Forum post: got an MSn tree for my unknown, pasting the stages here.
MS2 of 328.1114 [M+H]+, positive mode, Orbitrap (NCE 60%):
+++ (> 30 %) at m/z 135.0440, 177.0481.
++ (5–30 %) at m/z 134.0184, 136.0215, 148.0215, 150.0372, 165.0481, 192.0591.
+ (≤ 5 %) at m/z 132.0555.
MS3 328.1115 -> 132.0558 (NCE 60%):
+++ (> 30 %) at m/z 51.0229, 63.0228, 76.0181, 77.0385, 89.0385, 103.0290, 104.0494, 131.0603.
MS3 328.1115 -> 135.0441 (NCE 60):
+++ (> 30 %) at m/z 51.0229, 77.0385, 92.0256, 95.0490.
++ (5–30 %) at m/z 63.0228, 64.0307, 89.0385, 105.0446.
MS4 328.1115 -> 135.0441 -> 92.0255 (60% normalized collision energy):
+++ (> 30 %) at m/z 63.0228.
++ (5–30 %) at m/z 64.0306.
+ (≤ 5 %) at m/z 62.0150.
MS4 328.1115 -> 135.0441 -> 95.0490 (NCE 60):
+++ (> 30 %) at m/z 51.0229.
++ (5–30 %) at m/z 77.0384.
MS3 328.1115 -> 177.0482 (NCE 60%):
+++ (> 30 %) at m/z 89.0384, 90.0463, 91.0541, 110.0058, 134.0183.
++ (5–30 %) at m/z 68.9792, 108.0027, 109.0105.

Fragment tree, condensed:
C17H18N3O2S+ -(C9H11N3S)-> C8H7O2+ -(C2H3O)-> C6H4O+
C17H18N3O2S+ -(C9H11N3S)-> C8H7O2+ -(C2O)-> C6H7O+
C17H18N3O2S+ -(C8H9NO2)-> C9H9N2S+
{"formula": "C17H17N3O2S", "smiles": "COc1ccccc1C(=O)NCc1cc(-c2cccs2)nn1C"}
